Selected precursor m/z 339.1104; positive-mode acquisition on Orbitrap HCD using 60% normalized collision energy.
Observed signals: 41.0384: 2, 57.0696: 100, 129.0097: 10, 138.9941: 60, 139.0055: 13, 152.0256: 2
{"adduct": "[M+H]+", "formula": "C16H19ClN2O4", "smiles": "COC(=O)C1=NN(C(=O)c2cccc(Cl)c2)C(O)(C(C)(C)C)C1"}
